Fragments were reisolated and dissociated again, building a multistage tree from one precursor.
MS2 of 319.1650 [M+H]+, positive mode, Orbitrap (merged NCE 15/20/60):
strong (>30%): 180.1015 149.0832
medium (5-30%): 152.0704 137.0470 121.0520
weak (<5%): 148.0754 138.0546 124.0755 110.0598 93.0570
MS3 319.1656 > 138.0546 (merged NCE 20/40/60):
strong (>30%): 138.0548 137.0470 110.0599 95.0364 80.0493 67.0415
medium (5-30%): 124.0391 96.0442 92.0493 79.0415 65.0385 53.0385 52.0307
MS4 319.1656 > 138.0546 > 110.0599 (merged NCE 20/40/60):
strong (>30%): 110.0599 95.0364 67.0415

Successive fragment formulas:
C17H23N2O4+ -(C10H15NO2)-> C7H8NO2+ -(CO)-> C6H8NO+
Formula	C17H22N2O4
Class	Benzenoids > Phenol ethers > Aminophenyl ethers
Smiles	COc1cc(N)ccc1OCCCOc1ccc(N)cc1OC
